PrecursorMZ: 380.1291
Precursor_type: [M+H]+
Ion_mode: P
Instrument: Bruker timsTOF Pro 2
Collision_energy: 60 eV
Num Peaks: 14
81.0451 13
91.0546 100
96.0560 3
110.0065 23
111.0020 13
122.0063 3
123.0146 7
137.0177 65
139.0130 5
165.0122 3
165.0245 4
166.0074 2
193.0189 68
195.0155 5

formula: C18H17N7OS
rdbe: 14
groups: urea; benzene ring; pyrazole; thiazole
smiles: O=C(Nc1c[nH]nc1-c1nccs1)N(Cc1ccccc1)Cc1cc[nH]n1
